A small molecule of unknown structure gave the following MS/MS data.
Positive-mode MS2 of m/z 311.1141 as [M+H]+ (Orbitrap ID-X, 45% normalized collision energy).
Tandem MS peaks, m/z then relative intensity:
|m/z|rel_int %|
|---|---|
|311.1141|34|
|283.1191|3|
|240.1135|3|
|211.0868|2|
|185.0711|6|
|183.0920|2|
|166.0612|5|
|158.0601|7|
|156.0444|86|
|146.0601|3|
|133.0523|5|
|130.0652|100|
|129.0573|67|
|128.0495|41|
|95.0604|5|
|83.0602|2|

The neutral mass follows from [M+H]+ as 311.1141 - 1.0073 = 310.1068 Da.
Got 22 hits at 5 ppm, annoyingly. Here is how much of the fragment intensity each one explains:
C8H16ClFN8O2 -0.2 ppm, 98%
C16H14N4O3 +0.8 ppm, 100%
C13H15FN4O4 -2.9 ppm, 98%
C11H15ClN8O +3.5 ppm, 97%
C10H15N8O2P +4.1 ppm, 98%
Scoring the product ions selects C16H14N4O3 (mass error +0.8 ppm, RDBE 12).
Working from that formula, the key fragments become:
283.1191 C15H15N4O2+, loss of carbon monoxide (CO)
185.0711 C11H9N2O+, loss of C5H6N2O2
166.0612 C7H8N3O2+, loss of C9H7NO
158.0601 C10H8NO+, loss of C6H7N3O2
156.0444 C10H6NO+, loss of C6H9N3O2
130.0652 C9H8N+, loss of C7H7N3O3
129.0573 C9H7N+, loss of C7H8N3O3
128.0495 C9H6N+, loss of C7H9N3O3
95.0604 C5H7N2+, loss of C11H8N2O3
Possible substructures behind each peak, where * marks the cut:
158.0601 *C(=O)c1ccnc2ccccc12
156.0444 *C(=O)c1ccnc2ccccc12
130.0652 *c1ccnc2ccccc12
129.0573 *c1ccnc2ccccc12
Answer: C16H14N4O3, O=C1NC(=O)N2CCN(C(=O)c3ccnc4ccccc34)CC12
FYI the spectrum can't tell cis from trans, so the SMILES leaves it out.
